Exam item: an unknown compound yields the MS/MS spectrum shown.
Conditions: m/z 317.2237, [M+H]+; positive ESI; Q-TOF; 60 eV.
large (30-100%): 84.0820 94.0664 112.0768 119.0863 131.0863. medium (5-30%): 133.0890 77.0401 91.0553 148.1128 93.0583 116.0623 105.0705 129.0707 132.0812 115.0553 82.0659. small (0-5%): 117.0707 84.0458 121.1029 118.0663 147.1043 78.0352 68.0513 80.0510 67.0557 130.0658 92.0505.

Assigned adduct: [M+H]+. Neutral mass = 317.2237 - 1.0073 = 316.2164 Da.
Considering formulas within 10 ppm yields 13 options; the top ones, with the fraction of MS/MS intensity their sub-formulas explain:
C12H28N8S +2.1 ppm, 71%
C19H28N2O2 +4.3 ppm, 100%
C14H26F2N6 -7.2 ppm, 74%
C12H25FN8O +9.1 ppm, 85%
Best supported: C19H28N2O2, mass error +4.3 ppm, RDBE 7.
Observed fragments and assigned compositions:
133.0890 C9H11N+, loss of C10H18NO2
131.0863 C10H11+, loss of C9H18N2O2
119.0863 C9H11+, loss of C10H18N2O2
112.0768 C6H10NO+, loss of C13H19NO
94.0664 C6H8N+, loss of C13H21NO2
84.0820 C5H10N+, loss of C14H19NO2; tetrahydropyridinium (piperidine type)
77.0401 C6H5+, loss of C13H24N2O2; phenyl
These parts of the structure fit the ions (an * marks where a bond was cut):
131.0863 *CC(*)c1cc(C)ccc1C
119.0863 *C(*)c1cc(C)ccc1C
112.0768 *C(=O)C1CCNCC1
84.0820 *C1CCNCC1
So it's c1cc(C)cc(C2CN(C(=O)C3CCNCC3)C(C)CO2)c1C, which fits C19H28N2O2.
